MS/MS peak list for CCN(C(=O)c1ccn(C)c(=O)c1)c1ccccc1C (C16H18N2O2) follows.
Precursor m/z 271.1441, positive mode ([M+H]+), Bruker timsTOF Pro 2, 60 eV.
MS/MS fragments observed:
strong (>30%): 80.050 [C5H6N+] 109.053 [C6H7NO+]
medium (5-30%): 78.034 [C5H4N+] 81.058 [C5H7N+] 91.054 [C7H7+] 106.066 [C7H8N+] 108.045 [C6H6NO+]
CCS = 162.7
